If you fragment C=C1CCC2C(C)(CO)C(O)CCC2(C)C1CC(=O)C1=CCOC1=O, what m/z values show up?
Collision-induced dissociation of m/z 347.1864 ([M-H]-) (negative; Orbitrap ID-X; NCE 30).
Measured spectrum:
dominant [>30%]:
303.195 [C19H27O3-]
intermediate [5-30%]:
255.174 [C18H23O-] 262.156 [C16H22O3-] 347.184 [C20H27O5-]
minor [<5%]:
173.097 [C12H13O-] 239.143 [C17H19O-] 285.185 [C19H25O2-] 287.164 [C18H23O3-] 294.146 [C16H22O5-]
